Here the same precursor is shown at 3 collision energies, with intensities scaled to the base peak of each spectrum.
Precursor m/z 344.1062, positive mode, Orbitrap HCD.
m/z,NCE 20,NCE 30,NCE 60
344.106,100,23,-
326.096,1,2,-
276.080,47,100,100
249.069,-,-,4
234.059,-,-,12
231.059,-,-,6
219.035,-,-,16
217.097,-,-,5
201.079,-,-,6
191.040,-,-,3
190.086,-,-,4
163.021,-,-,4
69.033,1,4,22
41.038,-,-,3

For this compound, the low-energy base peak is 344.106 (C17H18N3O3S+) and the high-energy base peak is 276.080 (C13H14N3O2S+).
Question: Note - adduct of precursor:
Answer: [M+H]+
Question: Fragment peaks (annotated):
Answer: 276.080 C13H14N3O2S+; 69.033 C4H5O+
Question: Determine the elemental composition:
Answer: C17H17N3O3S
Question: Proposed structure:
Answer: Cc1sc(NC(=O)C2CC2)nc1-c1ccc2c(c1)N(C)C(=O)CO2
